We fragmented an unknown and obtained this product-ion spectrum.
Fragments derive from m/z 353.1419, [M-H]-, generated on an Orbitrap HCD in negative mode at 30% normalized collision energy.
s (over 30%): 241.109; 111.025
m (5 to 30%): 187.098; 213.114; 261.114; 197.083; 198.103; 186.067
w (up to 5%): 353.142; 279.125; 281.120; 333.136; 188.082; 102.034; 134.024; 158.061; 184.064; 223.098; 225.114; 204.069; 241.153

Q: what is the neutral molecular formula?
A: C19H19FN4O2
Q: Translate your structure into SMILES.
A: CCc1nc(-c2ccccc2NC(=O)C(C)Oc2ccccc2F)n[nH]1
